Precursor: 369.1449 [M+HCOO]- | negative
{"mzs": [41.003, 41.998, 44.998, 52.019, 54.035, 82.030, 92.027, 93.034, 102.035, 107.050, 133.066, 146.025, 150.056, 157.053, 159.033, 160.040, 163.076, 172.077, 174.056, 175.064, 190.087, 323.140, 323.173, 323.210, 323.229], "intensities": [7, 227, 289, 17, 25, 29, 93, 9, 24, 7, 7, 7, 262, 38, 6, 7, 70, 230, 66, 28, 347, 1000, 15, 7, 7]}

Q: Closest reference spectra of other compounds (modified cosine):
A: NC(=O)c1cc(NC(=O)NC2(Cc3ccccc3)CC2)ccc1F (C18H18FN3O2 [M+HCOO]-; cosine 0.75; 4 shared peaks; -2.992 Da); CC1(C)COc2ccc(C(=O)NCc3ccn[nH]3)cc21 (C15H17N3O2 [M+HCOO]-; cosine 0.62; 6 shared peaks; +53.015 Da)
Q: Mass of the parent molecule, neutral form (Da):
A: 324.1474
Q: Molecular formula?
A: C19H20N2O3
Q: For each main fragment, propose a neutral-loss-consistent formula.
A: 323.140 C19H19N2O3-, 190.087 C11H12NO2-, 150.056 C8H8NO2-
Q: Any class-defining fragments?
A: 41.998 = cyanate
Q: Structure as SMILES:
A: COc1cccc(C(=O)NC2CCC(=O)NC2c2ccccc2)c1
Q: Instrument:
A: Orbitrap ID-X, MSn scans merged into one pseudo-MS2
Q: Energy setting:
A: stepped or merged NCE 15/20/40/60
